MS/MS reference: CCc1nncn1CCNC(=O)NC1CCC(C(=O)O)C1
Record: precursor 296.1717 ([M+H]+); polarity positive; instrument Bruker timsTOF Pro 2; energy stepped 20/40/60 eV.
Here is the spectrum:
# weak (<5%)
67.055, 296.173
# medium (5-30%)
87.056, 113.035, 181.098
# strong (>30%)
199.108
